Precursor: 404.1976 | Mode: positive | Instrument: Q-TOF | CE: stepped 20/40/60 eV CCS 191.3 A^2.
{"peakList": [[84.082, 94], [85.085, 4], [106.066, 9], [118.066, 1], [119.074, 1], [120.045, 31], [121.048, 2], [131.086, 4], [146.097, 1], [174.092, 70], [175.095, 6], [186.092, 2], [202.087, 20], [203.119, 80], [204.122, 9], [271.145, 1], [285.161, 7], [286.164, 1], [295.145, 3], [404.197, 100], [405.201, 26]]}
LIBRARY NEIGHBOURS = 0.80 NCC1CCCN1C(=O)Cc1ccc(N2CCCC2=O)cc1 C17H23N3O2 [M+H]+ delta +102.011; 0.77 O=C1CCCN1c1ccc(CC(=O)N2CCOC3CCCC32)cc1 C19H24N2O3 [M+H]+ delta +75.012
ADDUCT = [M+H]+
FORMULA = C24H25N3O3
PRECURSOR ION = C24H26N3O3+
FRAGMENTS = 203.119 C12H15N2O+; 174.092 C11H12NO+; 84.082 C5H10N+
GROUPS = amide, lactam, benzene ring, piperidine
NAME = 1-(4-{2-[2-(1,3-benzoxazol-2-yl)piperidin-1-yl]-2-oxoethyl}phenyl)pyrrolidin-2-one
SMILES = O=C1CCCN1c1ccc(CC(=O)N2CCCCC2c2nc3ccccc3o2)cc1
